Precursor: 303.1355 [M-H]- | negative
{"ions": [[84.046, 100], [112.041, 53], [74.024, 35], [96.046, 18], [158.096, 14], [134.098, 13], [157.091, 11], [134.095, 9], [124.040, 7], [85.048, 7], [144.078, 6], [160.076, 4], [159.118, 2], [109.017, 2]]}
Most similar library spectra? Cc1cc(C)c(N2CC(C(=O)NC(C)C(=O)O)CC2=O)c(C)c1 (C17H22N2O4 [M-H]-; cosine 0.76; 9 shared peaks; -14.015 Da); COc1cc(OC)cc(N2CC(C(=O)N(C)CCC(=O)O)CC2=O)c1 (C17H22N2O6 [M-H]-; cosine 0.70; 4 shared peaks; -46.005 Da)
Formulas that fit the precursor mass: C16H26ClFS (0.0 ppm), C8H22ClFN6O3 (+0.6 ppm), C16H20N2O4 (+1.5 ppm), C19H19F3 (-3.6 ppm), C13H24N2O4S (-9.5 ppm); 29 CHNOPSFCl formulas within 10 ppm
Which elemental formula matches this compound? C16H20N2O4
Determine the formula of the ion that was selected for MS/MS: C16H19N2O4-
Fragmentation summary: 112.041 C5H6NO2-; 84.046 C4H6NO-; 74.024 C2H4NO2-
Is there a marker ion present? 74.024 = glycinate
Which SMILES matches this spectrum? OC(=O)CNC(=O)C1CC(=O)N(c2c(C)cc(C)cc2C)C1
MS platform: Bruker timsTOF Pro 2
Collision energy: 60 eV
CCS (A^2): 186.5
